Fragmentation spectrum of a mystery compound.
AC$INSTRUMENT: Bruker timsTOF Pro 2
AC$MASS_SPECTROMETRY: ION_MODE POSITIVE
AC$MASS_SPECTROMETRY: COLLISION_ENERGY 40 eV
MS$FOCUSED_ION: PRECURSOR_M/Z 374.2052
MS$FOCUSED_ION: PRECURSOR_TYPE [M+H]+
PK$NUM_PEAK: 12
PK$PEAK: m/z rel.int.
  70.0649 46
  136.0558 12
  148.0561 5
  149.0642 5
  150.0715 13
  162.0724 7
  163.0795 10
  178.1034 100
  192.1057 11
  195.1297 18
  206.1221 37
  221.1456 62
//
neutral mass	373.1966
precursor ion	C21H26F2N3O+
formula	C21H25F2N3O
groups	amide, tertiary amine, aniline nitrogen, benzene ring, piperazine, aryl fluoride
smiles	CC(NC(=O)Cc1ccc(F)cc1)c1cc(F)ccc1N1CCN(C)CC1
